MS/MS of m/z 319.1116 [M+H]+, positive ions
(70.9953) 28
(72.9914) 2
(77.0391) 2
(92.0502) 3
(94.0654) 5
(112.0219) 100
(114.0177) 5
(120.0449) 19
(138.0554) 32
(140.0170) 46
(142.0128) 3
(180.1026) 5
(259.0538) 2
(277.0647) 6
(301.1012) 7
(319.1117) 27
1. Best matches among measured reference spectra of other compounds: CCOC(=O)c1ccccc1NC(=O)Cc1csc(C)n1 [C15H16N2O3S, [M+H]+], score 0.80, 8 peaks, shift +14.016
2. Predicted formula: C16H18N2O3S
3. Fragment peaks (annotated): 301.1012 C16H17N2O2S+; 277.0647 C13H13N2O3S+; 180.1026 C10H14NO2+; 140.0170 C6H6NOS+; 138.0554 C7H8NO2+; 120.0449 C7H6NO+; 112.0219 C5H6NS+; 94.0654 C6H8N+
4. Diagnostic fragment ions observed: 77.0391 = phenyl
5. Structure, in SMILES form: Cc1nc(CC(=O)Nc2ccc(C(=O)OC(C)C)cc2)cs1
6. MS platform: Bruker timsTOF Pro 2
7. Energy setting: 20/40/60 eV combined
8. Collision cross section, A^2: 186.2
